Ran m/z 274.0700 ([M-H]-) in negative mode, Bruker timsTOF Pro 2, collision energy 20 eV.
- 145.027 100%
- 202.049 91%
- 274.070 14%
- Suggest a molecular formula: C12H12F3NO3
- Compound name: 3-{N-methyl-1-[2-(trifluoromethyl)phenyl]formamido}propanoic acid
- Structural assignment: C(F)(F)(F)c1ccccc1C(=O)N(C)CCC(=O)O
